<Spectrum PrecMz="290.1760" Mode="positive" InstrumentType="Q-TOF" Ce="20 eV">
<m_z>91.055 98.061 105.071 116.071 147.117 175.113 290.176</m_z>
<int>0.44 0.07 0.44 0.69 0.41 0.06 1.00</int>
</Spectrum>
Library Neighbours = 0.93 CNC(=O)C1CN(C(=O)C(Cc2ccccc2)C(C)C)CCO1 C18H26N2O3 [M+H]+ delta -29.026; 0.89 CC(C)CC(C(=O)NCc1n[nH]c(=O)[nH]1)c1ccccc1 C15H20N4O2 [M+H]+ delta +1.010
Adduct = [M+H]+
Neutral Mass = 289.1678
Candidate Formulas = C14H24FNO4 (-0.7 ppm), C10H23N7OS (+0.8 ppm), C17H23NO3 (+3.2 ppm), C7H21F2N7O3 (+4.6 ppm), C11H24N5O2P (+6.8 ppm); 12 CHNOPSFCl formulas within 10 ppm
Formula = C17H23NO3
Diagnostic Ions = 91.055 = benzyl/tropylium
Rdbe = 7
Groups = carboxylic acid, amide, benzene ring, pyrrolidine
Smiles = CC(C)C(Cc1ccccc1)C(=O)N1CCC(C(=O)O)C1
